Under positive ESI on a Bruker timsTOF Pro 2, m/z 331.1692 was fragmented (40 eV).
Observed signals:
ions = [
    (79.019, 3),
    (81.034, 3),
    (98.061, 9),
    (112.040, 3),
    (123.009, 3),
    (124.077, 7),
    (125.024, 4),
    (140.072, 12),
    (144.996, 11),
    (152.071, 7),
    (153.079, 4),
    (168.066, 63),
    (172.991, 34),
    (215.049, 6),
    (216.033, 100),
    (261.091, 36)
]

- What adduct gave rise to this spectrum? [M+H]+
- State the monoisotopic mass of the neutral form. 330.1613
- What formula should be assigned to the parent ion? C15H27N2O4S+
- Peak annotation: 261.091 C10H17N2O4S+, 216.033 C8H10NO4S+, 172.991 C6H5O4S+
- Ion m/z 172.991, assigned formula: C6H5O4S+
- Precursor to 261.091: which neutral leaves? C5H10
- Based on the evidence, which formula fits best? C15H26N2O4S
- Sum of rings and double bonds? 4
- Contained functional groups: amide; sulfonamide; furan
- Tentative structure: CCN(C(=O)c1cc(S(=O)(=O)N(C)C)c(C)o1)C(C)C(C)C
